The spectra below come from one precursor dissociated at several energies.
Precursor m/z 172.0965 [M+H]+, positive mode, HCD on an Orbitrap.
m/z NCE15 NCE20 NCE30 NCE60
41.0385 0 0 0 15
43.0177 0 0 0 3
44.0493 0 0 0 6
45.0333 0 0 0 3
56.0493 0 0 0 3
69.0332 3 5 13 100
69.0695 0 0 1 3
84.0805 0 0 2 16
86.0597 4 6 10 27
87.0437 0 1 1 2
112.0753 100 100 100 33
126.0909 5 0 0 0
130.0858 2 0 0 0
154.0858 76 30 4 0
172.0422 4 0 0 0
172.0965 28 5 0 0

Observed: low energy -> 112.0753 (C6H10NO+) base peak; high energy -> 69.0332 (C4H5O+) base peak.
Q: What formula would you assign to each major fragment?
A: 154.0858 C8H12NO2+, 112.0753 C6H10NO+, 86.0597 C4H8NO+, 84.0805 C5H10N+, 69.0332 C4H5O+, 41.0385 C3H5+
Q: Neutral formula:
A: C8H13NO3
Q: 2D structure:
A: CC(CC(=O)O)N1CCCC1=O
